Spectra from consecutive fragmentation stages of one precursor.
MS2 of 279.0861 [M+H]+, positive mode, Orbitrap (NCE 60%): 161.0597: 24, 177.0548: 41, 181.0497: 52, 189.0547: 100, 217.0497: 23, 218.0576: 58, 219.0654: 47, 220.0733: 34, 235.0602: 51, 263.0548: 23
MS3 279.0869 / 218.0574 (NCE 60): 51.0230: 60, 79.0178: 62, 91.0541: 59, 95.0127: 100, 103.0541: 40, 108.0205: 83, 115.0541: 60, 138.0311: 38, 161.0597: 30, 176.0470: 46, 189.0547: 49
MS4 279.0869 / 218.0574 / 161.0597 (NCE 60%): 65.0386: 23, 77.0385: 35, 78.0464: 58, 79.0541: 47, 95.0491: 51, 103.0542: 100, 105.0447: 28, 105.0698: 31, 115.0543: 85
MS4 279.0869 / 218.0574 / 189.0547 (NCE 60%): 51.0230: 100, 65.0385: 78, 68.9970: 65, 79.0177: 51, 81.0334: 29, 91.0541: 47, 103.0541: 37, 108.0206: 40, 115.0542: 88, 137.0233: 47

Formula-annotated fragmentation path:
C14H15O6+, minus C2H5O2 gives C12H10O4+, minus C2HO2 gives C10H9O2+
C14H15O6+, minus C2H5O2 gives C12H10O4+, minus CHO gives C11H9O3+
Q: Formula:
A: C14H14O6
Q: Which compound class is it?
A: 1-benzopyrans
Q: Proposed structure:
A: c1c(CCC(=O)O)oc2cc(OC)cc(OC)c2c1=O
